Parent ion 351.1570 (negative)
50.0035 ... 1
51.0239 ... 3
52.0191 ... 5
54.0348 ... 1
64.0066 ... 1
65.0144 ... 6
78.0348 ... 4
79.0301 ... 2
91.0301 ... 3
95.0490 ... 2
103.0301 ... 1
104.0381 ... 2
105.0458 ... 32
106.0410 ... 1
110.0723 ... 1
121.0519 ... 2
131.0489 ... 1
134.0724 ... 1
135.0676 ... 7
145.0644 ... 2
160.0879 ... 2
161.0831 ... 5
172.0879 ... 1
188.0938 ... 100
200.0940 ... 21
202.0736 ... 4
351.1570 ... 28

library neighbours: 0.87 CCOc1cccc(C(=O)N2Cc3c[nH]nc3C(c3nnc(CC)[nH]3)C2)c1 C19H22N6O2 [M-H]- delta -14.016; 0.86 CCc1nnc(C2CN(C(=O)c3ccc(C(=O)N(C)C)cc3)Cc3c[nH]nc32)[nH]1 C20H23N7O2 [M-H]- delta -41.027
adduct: [M-H]-
neutral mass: 352.1648
formula: C18H20N6O2
fragments: 200.0940 C10H10N5-, 188.0938 C9H10N5-, 105.0458 C6H5N2-
rdbe: 12
groups: amide, methoxy, benzene ring, pyrazole
name: 3-ethyl-5-[5-(4-methoxybenzoyl)-2H,4H,5H,6H,7H-pyrazolo[4,3-c]pyridin-7-yl]-4H-1,2,4-triazole
smiles: CCc1nc(C2CN(C(=O)c3ccc(OC)cc3)Cc3cn[nH]c32)n[nH]1
instrument: Orbitrap ID-X, MSn scans merged into one pseudo-MS2
collision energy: stepped or merged NCE 20/30/40/60
